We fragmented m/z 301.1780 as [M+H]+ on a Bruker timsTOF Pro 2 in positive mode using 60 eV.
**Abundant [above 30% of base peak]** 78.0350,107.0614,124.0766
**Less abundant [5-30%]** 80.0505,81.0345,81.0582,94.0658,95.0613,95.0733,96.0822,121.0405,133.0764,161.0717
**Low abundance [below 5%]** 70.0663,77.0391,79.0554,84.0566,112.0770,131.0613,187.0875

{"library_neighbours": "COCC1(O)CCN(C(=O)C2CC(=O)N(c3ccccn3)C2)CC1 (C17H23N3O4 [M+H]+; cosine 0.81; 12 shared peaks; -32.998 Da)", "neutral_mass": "300.1699", "candidate_formulas": "C12H21FN6O2 (-0.9 ppm), C14H24F4O2 (-1.7 ppm), C15H20N6O (+2.9 ppm), C17H29ClS (+9.6 ppm); 22 CHNOPSFCl formulas within 10 ppm", "formula": "C15H20N6O", "groups": "amide, tertiary amine, pyridine, piperidine", "name": "1-[(1-methyl-1H-1,2,4-triazol-5-yl)methyl]-N-(pyridin-2-yl)piperidine-3-carboxamide", "smiles": "n1ccccc1NC(=O)C1CCCN(Cc2ncnn2C)C1"}
